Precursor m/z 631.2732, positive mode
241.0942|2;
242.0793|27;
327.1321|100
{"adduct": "[2M+Na]+", "neutral_mass": "304.1423", "formula": "C16H20N2O4", "fragments": "327.1321 C16H20N2NaO4+; 242.0793 C12H13NNaO3+", "smiles": "CC(C)(NC(=O)Cc1ccc(N2CCCC2=O)cc1)C(=O)O", "name": "2-methyl-2-{2-[4-(2-oxopyrrolidin-1-yl)phenyl]acetamido}propanoic acid", "instrument": "Bruker timsTOF Pro 2", "collision_energy": "40 eV", "ccs": "228.0"}
